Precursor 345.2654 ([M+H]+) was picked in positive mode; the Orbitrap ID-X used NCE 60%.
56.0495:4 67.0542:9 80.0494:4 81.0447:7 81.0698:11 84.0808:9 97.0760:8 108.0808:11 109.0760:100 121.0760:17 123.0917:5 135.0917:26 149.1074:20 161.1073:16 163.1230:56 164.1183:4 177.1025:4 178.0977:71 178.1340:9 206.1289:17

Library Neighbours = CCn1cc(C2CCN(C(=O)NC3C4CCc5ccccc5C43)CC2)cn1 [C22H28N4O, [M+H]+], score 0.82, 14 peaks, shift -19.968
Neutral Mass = 344.2576
Formula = C20H32N4O
Diagnostic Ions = 84.0808 = tetrahydropyridinium (piperidine type)
Rdbe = 7
Smiles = CCn1cc(C2CCN(C(=O)NCCC3=CCCCCC3)CC2)cn1
